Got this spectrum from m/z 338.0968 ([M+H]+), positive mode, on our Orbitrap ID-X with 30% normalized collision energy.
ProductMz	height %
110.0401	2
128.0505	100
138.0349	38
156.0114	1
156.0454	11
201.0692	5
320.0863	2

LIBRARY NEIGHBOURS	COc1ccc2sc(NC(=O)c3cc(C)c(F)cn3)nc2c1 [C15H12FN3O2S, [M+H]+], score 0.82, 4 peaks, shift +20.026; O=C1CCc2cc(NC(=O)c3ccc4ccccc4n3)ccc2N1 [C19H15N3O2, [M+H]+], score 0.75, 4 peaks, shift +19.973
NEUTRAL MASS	337.0896
FORMULA	C15H16FN3O3S
GROUPS	amide; sulfonamide; benzene ring; pyridine; aryl fluoride
SMILES	CN(C)S(=O)(=O)c1cccc(NC(=O)Cc2ccc(F)cn2)c1
